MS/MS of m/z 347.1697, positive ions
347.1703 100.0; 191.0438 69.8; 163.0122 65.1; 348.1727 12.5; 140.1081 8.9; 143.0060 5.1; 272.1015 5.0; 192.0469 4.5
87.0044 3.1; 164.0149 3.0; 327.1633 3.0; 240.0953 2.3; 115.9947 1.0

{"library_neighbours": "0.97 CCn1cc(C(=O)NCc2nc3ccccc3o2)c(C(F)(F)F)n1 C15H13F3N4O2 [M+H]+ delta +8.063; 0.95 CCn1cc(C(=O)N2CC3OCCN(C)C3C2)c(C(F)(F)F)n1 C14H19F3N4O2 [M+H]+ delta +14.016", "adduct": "[M+H]+", "candidate_formulas": "C10H19FN10O3 (-0.4 ppm), C15H21F3N4O2 (+2.2 ppm), C13H26N6OS2 (+4.3 ppm), C8H18F4N10O (+6.7 ppm); 59 CHNOPSFCl formulas within 10 ppm", "formula": "C15H21F3N4O2", "fragments": "272.1015 C12H13F3N3O+, 191.0438 C7H6F3N2O+, 163.0122 C5H2F3N2O+, 140.1081 C8H14NO+", "name": "1-ethyl-4-{4-methyl-octahydro-2H-pyrido[4,3-b][1,4]oxazine-6-carbonyl}-3-(trifluoromethyl)-1H-pyrazole", "smiles": "CCn1cc(C(=O)N2CCC3OCCN(C)C3C2)c(C(F)(F)F)n1", "instrument": "Bruker timsTOF Pro 2", "collision_energy": "20/40/60 eV combined", "ccs": "179.9"}
